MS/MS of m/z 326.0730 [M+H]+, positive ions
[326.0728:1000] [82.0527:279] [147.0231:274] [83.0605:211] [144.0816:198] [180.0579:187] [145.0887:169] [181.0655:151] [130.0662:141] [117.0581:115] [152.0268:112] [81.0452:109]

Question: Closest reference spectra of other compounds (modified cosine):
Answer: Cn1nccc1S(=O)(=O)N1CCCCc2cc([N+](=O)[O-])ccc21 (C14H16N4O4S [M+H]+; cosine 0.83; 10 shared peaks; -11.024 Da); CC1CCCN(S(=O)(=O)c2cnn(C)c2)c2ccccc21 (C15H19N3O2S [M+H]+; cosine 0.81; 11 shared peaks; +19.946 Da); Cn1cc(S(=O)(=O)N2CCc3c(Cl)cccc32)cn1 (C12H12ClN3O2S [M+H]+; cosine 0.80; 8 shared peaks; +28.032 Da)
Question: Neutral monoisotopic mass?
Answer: 325.0652
Question: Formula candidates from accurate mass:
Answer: C14H16ClN3O2S (+1.7 ppm), C11H20Cl2F3NS (+3.6 ppm), C11H15Cl2F2N5 (-4.7 ppm), C15H8F5N3 (+5.8 ppm); 80 CHNOPSFCl formulas within 10 ppm
Question: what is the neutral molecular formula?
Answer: C14H16ClN3O2S
Question: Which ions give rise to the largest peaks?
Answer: 180.0579 C10H11ClN+; 145.0887 C10H11N+; 144.0816 C10H10N+; 83.0605 C4H7N2+; 82.0527 C4H6N2+
Question: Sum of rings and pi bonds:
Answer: 8
Question: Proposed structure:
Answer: Cn1cc(S(=O)(=O)N2CCCCc3cc(Cl)ccc32)cn1
Question: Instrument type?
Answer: Bruker timsTOF Pro 2
Question: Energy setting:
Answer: 20/40/60 eV combined
Question: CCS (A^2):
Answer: 176.3
